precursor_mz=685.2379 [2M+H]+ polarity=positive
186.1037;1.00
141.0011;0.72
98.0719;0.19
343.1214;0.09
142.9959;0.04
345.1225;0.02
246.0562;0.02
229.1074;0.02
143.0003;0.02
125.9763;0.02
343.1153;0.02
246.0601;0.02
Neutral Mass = 342.1150
Formula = C17H18N4O2S
Fragments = 186.1037 C11H12N3+, 141.0011 C6H5O2S+, 98.0719 C4H8N3+
Rdbe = 11
Groups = amide; methoxy; benzene ring; thiophene
Smiles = COc1ccsc1C(=O)NC(c1ccccc1)c1nnc(C)n1C
Instrument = Bruker timsTOF Pro 2
Collision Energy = 60 eV
Ccs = 252.5
